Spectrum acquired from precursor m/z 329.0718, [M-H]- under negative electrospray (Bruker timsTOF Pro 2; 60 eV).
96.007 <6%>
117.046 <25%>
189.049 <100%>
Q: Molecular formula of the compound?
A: C15H14N4O3S
Q: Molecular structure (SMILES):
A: Cc1csc(-c2cccc(NC(=O)CC3NC(=O)NC3=O)c2)n1
